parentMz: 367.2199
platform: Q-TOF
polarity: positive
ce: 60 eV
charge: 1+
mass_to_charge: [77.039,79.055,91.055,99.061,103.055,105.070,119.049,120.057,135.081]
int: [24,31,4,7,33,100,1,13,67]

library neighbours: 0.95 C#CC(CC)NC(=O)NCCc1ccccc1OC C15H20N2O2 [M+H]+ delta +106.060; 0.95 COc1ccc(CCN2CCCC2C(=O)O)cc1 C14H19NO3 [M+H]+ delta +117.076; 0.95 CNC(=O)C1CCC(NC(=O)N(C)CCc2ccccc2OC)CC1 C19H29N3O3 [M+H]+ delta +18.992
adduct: [M+H]+
candidate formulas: C20H28F2N2O2 (+2.0 ppm), C10H26F4N8O2 (+3.1 ppm), C14H30N4O7 (+3.2 ppm), C18H36ClO3P (+9.7 ppm); 38 CHNOPSFCl formulas within 10 ppm
formula: C20H28F2N2O2
fragments: 120.057 C8H8O+; 105.070 C8H9+; 99.061 C6H8F+
smiles: COc1ccccc1C(C)N1CCN(C(=O)C2(C(F)F)CCCC2)CC1
name: 1-[1-(difluoromethyl)cyclopentanecarbonyl]-4-[1-(2-methoxyphenyl)ethyl]piperazine
